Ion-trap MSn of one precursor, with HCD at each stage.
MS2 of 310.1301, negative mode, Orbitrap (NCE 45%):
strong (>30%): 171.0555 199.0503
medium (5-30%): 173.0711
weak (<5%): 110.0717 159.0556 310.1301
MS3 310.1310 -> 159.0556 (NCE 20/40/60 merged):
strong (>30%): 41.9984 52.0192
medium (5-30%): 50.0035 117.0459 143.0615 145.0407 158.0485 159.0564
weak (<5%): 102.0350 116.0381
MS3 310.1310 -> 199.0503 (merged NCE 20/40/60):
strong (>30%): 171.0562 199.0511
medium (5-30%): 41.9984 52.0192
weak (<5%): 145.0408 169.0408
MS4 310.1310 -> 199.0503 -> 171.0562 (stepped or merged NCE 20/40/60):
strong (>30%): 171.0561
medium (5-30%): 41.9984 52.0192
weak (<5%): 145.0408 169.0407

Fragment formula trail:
C16H16N5O2- -(C7H9N3O)-> C9H7N2O-
C16H16N5O2- -(C5H9N3)-> C11H7N2O2- -(CO)-> C10H7N2O-
- Which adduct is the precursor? [M-H]-
- Deduce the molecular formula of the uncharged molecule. C16H17N5O2
- Output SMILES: n1c(CCC(=O)Nc2c(C)n[nH]c2C)[nH]c2ccccc2c1=O
